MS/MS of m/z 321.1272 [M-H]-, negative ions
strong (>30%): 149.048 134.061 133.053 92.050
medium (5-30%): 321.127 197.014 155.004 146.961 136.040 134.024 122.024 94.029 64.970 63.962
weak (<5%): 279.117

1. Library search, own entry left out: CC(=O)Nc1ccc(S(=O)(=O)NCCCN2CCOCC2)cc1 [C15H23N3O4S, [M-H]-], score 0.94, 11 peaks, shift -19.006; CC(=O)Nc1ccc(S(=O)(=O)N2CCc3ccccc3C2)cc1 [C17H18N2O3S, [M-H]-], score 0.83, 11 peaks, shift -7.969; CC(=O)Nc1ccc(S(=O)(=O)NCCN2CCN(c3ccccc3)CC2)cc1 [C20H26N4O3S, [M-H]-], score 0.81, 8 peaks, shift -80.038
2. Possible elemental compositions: C10H23N6O2PS (+1.2 ppm), C16H22N2O3S (-2.0 ppm), C18H23ClO3 (+2.8 ppm), C9H19FN8O2S (+2.8 ppm), C16H25ClF2S (+3.5 ppm); 23 CHNOPSFCl formulas within 5 ppm
3. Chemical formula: C16H22N2O3S
4. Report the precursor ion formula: C16H21N2O3S-
5. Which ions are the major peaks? 134.061 C8H8NO-, 133.053 C8H7NO-, 92.050 C6H6N-
6. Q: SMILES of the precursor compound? S(=O)(=O)(NCC1CC2CCC1C2)c1ccc(NC(C)=O)cc1
7. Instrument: Orbitrap ID-X
8. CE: 60% (normalized)
